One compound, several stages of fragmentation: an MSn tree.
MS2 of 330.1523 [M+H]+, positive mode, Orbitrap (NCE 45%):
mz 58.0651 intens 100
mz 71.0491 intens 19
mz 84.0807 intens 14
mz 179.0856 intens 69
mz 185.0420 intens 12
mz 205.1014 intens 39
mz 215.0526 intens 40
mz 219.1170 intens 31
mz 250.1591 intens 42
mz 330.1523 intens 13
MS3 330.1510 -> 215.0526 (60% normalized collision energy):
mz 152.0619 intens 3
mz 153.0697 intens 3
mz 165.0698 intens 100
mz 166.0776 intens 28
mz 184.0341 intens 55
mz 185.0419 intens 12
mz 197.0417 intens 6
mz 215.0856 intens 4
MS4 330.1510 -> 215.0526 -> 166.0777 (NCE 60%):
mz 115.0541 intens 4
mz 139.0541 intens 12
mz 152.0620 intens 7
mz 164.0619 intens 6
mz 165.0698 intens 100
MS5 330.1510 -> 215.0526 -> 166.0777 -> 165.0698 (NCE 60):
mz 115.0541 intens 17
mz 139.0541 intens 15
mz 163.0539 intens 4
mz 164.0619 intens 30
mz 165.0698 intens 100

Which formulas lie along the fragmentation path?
C19H24NO2S+ -(C6H13NO)-> C13H11OS+ -(HOS)-> C13H10+ -(H)-> C13H9+
Formula	C19H23NO2S
Name	3-(6,6-dioxido-5,7-dihydrodibenzo[c,e]thiepin-5-yl)-N,N-dimethyl-1-propanamine
Smiles	CN(C)CCCC1c2ccccc2-c2ccccc2CS1(=O)=O
